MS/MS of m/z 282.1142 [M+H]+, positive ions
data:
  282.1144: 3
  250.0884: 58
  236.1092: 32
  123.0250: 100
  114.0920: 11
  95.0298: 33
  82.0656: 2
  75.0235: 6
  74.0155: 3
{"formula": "C14H16FNO4", "fragments": "250.0884 C13H13FNO3+, 236.1092 C13H15FNO2+, 123.0250 C7H4FO+, 114.0920 C6H12NO+, 95.0298 C6H4F+", "smiles": "COCC1(C(=O)O)CCCN1C(=O)c1ccccc1F", "instrument": "Bruker timsTOF Pro 2", "collision_energy": "20/40/60 eV combined", "ccs": "155.5"}
